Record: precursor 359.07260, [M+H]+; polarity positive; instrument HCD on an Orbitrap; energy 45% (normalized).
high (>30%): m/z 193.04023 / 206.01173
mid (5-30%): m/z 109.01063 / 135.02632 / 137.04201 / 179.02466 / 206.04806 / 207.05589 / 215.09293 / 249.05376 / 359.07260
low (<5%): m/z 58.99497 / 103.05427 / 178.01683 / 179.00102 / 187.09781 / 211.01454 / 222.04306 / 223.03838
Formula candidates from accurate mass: C17H15ClN4OS (-0.5 ppm), C11H16F2N2O7S (+1.9 ppm), C13H18Cl2F2N2O3 (-2.6 ppm); 71 CHNOPSFCl formulas within 5 ppm. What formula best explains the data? C17H15ClN4OS. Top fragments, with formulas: 249.05376 C11H10ClN4O+; 215.09293 C11H11N4O+; 206.01173 C9H5ClN3O+; 178.01683 C8H5ClN3+; 137.04201 C8H9S+; 135.02632 C8H7S+; 109.01063 C6H5S+. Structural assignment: O=C(NCCSc1ccccc1)c1cc(-n2cnnc2)ccc1Cl.
